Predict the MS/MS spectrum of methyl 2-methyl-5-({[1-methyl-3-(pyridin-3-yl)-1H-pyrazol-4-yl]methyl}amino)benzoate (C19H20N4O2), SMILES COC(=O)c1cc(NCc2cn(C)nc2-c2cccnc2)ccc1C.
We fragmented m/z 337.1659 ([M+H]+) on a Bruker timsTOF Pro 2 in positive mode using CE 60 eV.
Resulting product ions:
strong (>30%): 131.0611 143.0609 172.0876 234.1035
medium (5-30%): 105.0450 117.0575 142.0530 145.0764 155.0609 157.0645 158.0710 233.1072
